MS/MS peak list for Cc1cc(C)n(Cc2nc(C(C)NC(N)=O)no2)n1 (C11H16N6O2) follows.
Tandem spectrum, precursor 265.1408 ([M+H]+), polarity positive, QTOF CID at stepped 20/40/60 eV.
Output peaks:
68.0495 4
79.0545 4
82.0651 3
109.0764 100 C6H9N2+
137.0713 5
179.0934 28 C8H11N4O+
248.1142 5 C11H14N5O2+
265.1408 3 C11H17N6O2+
